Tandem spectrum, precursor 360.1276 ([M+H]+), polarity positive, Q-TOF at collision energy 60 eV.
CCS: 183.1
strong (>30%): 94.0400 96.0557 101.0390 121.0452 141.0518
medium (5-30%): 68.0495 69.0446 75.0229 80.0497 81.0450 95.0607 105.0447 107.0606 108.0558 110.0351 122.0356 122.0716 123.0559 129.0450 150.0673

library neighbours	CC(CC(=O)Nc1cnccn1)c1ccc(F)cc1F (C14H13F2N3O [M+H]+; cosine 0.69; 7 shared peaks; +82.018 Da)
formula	C17H15F2N5O2
precursor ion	C17H16F2N5O2+
fragments	121.0452 C8H6F+; 101.0390 C8H5+; 96.0557 C4H6N3+
name	4-{3-[1-(2,6-difluorophenyl)ethyl]-1,2,4-oxadiazol-5-yl}-1-(1H-pyrazol-4-yl)pyrrolidin-2-one
smiles	CC(c1noc(C2CC(=O)N(c3cn[nH]c3)C2)n1)c1c(F)cccc1F
